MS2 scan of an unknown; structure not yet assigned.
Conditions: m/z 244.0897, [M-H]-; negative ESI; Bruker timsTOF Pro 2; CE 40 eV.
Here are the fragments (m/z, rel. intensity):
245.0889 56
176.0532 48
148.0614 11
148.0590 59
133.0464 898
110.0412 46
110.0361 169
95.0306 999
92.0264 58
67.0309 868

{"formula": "C13H12FN3O", "name": "N-(5-fluoro-2,3-dihydro-1H-inden-1-yl)-1H-pyrazole-3-carboxamide", "smiles": "O=C(NC1CCc2cc(F)ccc21)c1cc[nH]n1"}
